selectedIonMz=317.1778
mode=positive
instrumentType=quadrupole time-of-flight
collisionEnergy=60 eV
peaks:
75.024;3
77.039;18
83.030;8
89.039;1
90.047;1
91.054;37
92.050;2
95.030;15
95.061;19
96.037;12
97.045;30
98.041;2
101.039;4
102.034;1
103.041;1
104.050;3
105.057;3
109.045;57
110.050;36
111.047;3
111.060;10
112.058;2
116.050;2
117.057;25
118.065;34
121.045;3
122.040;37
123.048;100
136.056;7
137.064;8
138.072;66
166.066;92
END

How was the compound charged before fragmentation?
[M+H]+
Top-ranked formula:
C17H21FN4O
Annotated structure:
c1(F)cc(C(=O)N(Cc2nccn2C)C2CC2)ccc1N(C)C
